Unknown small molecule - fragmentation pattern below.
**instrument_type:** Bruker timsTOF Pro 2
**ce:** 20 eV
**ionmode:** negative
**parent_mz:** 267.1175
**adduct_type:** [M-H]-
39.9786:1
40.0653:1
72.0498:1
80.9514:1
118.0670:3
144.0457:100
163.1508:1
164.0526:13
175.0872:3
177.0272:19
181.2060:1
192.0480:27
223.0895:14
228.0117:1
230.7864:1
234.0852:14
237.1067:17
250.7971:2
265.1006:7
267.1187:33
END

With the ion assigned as [M-H]-, the free molecule has mass 267.1175 + 1.0073 = 268.1248.
20 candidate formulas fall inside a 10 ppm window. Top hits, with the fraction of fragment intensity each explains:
C11H14F2N6 -0.1 ppm, 63%
C13H20N2O2S +0.8 ppm, 95%
C8H15F3N6O -4.4 ppm, 75%
C13H17FN2O3 +9.2 ppm, 80%
C10H22Cl2N4 +9.8 ppm, 66%
Anyone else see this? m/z 177.0272 fits C9H7NOS- from C13H20N2O2S but nothing from C13H17FN2O3.
Going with C13H20N2O2S here - most fragments fit it, +0.8 ppm off, RDBE 5.
Reading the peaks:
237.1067 C12H17N2OS-, loss of formaldehyde (CH2O)
234.0852 C12H14N2OS-, loss of CH5O
192.0480 C10H10NOS-, loss of C3H9NO
177.0272 C9H7NOS-, loss of C4H12NO
144.0457 C9H6NO-, loss of C4H13NOS
Formula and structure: C13H20N2O2S; CSCc1cccc(CNC(=O)N(C)CCO)c1
